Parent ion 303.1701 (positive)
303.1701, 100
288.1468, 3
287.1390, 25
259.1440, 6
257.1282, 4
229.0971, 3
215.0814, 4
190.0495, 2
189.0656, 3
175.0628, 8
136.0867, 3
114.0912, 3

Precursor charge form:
[M+H]+
Which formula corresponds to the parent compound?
C17H22N2O3
Annotated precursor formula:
C17H23N2O3+
What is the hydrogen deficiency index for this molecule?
8
Elucidated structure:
COc1cc2nccc(N3CCC(CO)CC3)c2cc1OC
Instrument:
Orbitrap ID-X
Collision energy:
merged NCE 20/60
